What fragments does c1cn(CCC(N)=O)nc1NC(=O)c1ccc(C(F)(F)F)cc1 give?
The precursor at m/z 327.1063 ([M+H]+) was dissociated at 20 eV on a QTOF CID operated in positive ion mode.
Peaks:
strong (>30%): 182.039 256.070 [C11H9F3N3O+] 310.080 [C14H11F3N3O2+]
medium (5-30%): 121.065 327.105 [C14H14F3N4O2+]
weak (<5%): 121.061 152.105 174.090
Ion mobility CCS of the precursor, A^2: 175.0
